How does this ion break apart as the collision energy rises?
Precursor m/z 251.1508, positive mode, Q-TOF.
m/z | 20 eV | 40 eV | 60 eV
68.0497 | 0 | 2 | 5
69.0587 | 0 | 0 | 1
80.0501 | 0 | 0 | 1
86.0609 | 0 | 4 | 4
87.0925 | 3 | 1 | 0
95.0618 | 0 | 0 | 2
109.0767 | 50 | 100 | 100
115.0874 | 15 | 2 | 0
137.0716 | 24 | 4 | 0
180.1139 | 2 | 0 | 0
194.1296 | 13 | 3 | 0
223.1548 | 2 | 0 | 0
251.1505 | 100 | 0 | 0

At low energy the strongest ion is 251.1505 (C12H19N4O2+), but at high energy 109.0767 (C6H9N2+) outgrows it.
ADDUCT: [M+H]+
FRAGMENTS: 194.1296 C10H16N3O+, 137.0716 C7H9N2O+, 115.0874 C5H11N2O+, 109.0767 C6H9N2+
FORMULA: C12H18N4O2
SMILES: Cc1n[nH]c(C)c1CC(=O)N1CCN(C)C(=O)C1
NAME: 4-[2-(3,5-dimethyl-1H-pyrazol-4-yl)acetyl]-1-methylpiperazin-2-one
